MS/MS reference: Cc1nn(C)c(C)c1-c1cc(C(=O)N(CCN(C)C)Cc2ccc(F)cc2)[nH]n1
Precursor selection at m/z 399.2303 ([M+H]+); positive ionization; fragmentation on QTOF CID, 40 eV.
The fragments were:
83.030 = 3; 109.046 = 100; 202.109 = 3; 203.095 = 5; 216.126 = 3; 244.120 = 3; 246.136 = 5; 354.174 = 33
Ion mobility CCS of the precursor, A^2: 206.4
